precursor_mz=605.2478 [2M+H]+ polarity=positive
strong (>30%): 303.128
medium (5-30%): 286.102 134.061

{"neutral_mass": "302.1201", "formula": "C15H18N4OS", "fragments": "303.128 C15H19N4OS+; 286.102 C15H16N3OS+; 134.061 C8H8NO+", "smiles": "NC(=O)c1ccc(CSc2nnc3n2CCCCC3)cc1", "instrument": "Bruker timsTOF Pro 2", "collision_energy": "40 eV", "ccs": "232.2"}
